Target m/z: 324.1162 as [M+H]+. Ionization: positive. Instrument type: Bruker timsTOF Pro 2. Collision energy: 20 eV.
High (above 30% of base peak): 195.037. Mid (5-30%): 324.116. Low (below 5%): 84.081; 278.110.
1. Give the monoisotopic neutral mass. 323.1081
2. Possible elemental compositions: C9H21Cl2F2N5O (-0.6 ppm), C15H15F2N3O3 (+2.4 ppm), C21H13N3O (+9.5 ppm); 55 CHNOPSFCl formulas within 10 ppm
3. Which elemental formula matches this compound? C15H15F2N3O3
4. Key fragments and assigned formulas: 195.037 C9H5F2N2O+, 84.081 C5H10N+
5. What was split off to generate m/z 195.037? C6H11NO2
6. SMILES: O=C(O)C1CCCCN1C(=O)c1ccc2[nH]c(C(F)F)nc2c1
